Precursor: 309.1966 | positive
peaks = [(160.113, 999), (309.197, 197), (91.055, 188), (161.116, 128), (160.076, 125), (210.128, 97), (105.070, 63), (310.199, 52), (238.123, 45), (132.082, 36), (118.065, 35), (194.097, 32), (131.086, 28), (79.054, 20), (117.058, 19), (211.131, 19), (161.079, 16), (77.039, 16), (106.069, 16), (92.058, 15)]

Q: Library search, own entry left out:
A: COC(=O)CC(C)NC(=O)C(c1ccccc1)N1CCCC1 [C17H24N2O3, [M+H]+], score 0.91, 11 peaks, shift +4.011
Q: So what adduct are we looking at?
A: [M+H]+
Q: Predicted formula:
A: C20H24N2O
Q: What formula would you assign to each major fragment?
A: 160.113 C11H14N+; 160.076 C10H10NO+; 91.055 C7H7+
Q: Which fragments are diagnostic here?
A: 91.055 = benzyl/tropylium
Q: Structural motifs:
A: amide; tertiary amine; benzene ring; pyrrolidine
Q: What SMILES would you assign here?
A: Cc1cc(C)cc(NC(=O)C(c2ccccc2)N2CCCC2)c1
Q: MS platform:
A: Bruker timsTOF Pro 2
Q: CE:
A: stepped 20/40/60 eV
Q: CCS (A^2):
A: 173.1
